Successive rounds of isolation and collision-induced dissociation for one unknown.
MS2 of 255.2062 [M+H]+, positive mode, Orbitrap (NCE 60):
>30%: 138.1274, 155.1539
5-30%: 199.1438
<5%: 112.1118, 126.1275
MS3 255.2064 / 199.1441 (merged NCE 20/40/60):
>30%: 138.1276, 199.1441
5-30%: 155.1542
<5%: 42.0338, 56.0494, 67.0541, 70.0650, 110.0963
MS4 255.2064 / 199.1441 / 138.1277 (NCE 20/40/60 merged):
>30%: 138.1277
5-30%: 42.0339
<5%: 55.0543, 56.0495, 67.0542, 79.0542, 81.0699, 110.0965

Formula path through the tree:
C14H27N2O2+, minus C4H8 gives C10H19N2O2+, minus CH3NO2 gives C9H16N+
{"formula": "C14H26N2O2", "smiles": "CC(C)(C)OC(=O)N1CCC2(CCNCC2)CC1"}
